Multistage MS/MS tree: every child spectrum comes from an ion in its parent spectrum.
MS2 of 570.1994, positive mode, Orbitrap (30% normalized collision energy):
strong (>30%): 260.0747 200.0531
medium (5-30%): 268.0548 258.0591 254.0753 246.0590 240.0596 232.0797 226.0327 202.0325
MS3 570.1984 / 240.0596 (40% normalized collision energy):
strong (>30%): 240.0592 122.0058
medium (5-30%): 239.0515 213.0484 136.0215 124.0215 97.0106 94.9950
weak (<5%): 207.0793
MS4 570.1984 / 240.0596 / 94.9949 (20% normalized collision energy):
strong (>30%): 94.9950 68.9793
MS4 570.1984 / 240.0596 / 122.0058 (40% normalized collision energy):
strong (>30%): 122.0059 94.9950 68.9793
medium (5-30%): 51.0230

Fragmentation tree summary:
C31H32N5O2S2+, minus C18H22N2O2S gives C13H10N3S+
1. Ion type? [M+H]+
2. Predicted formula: C31H31N5O2S2
3. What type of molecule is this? Anilides
4. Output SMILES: COCCCc1sc(-c2ccccc2)nc1C(=O)Nc1ccccc1-c1nc2cc(CN3CCCC3)cnc2s1
